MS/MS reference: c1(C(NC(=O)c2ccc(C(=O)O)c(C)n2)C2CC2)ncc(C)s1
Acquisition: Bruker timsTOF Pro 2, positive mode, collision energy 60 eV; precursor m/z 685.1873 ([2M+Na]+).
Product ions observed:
- 118.065 : 5
- 150.037 : 7
- 152.053 : 64
- 214.040 : 2
- 255.078 : 5
- 354.088 : 100
